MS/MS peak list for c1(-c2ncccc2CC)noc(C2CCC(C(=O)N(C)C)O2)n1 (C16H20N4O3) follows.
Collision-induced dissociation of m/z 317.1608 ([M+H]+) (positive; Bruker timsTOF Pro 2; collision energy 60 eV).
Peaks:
Product m/z	183.0797	172.0881	148.0876	142.0871	133.0641	131.0611	118.0530	114.0922	106.0658	106.0535	104.0504	98.0610	97.0293	79.0552	79.0431	78.0349	77.0393	72.0458	71.0506	69.0350
height	4	7	35	6	80	100	4	43	27	4	46	31	6	4	7	9	10	79	4	10
Ion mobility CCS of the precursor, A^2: 168.7
